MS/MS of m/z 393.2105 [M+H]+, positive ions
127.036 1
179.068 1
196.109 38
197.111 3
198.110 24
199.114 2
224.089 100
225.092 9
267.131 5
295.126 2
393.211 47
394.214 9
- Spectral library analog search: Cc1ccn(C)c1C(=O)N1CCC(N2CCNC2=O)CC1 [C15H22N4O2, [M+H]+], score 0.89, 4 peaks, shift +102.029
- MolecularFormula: C20H26F2N4O2
- Write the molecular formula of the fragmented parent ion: C20H27F2N4O2+
- Label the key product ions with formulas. 224.089 C12H12F2NO+, 198.110 C11H14F2N+, 196.109 C9H14N3O2+
- 2D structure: CC(NC(=O)N1CCCC(c2ccc(F)c(F)c2)C1)c1nc(C(C)(C)C)no1
- Instrument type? Bruker timsTOF Pro 2
- Energy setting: 20 eV
- Collision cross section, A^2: 194.8
